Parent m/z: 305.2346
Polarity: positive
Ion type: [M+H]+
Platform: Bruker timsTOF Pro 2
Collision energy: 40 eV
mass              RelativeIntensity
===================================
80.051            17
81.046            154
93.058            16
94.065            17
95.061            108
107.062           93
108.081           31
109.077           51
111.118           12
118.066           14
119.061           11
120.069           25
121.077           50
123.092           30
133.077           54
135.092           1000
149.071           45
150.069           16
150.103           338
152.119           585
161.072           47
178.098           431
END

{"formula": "C17H28N4O", "smiles": "CC1CCCCC1CNC(=O)N1CCC(c2ccn[nH]2)CC1"}
